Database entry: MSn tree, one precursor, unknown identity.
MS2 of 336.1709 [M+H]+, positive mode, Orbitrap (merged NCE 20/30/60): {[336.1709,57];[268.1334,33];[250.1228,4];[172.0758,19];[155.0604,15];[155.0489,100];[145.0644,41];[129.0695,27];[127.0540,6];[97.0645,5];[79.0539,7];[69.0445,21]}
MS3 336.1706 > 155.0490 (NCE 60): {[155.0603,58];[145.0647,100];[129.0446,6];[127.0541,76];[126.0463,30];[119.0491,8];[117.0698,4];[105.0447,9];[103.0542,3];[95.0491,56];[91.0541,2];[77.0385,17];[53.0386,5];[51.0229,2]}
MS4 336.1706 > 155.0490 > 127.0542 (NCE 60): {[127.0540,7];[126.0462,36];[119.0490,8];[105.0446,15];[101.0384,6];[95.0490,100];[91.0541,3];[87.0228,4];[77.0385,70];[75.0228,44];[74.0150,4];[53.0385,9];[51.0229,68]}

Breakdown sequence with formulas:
C20H22N3O2+ -(C9H15N3O)-> C11H7O+ -(CO)-> C10H7+
formula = C20H21N3O2
smiles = c1c(C(=O)NC2CC(Cn3ccnc3)CC2O)ccc2ccccc12
